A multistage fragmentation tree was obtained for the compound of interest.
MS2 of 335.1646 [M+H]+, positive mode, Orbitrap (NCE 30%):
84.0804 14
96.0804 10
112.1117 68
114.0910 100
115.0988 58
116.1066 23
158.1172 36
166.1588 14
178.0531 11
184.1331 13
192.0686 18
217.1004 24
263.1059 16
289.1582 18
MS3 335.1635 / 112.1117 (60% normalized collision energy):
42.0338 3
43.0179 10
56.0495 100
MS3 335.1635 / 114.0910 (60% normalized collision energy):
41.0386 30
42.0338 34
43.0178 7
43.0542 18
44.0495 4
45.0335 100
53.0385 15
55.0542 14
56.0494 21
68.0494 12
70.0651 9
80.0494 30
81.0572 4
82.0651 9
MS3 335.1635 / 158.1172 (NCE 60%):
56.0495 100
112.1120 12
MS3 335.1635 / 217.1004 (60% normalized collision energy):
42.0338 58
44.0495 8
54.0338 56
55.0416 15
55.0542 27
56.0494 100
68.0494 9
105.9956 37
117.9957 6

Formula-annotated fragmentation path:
C14H27N2O5S+, minus C7H13NO5S gives C7H14N+
C14H27N2O5S+, minus C8H15NO4S gives C6H12NO+
C14H27N2O5S+, minus C6H11NO3S gives C8H16NO2+
C14H27N2O5S+, minus C5H10O3 gives C9H17N2O2S+
{"formula": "C14H26N2O5S", "smiles": "CC1(C)CCN(S(=O)(=O)N2CCOC(C)(C)C2)C(C(=O)O)C1"}
